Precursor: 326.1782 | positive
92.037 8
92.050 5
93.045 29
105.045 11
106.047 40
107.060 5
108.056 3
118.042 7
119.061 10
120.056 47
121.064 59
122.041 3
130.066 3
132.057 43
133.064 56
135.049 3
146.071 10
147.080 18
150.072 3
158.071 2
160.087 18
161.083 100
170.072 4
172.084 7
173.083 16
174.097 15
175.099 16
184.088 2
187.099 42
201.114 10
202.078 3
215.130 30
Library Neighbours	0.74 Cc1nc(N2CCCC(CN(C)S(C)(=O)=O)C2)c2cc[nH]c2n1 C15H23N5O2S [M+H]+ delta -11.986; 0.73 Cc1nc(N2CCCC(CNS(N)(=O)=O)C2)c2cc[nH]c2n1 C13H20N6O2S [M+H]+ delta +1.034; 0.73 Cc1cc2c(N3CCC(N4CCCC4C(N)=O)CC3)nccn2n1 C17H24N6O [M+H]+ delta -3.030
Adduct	[M+H]+
Neutral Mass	325.1703
Formula	C18H20FN5
Rdbe	11
Smiles	c1(C)nc(N2CCC(Nc3ccccc3F)CC2)c2cc[nH]c2n1
Instrument	Bruker timsTOF Pro 2
Collision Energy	60 eV
Ccs	181.1
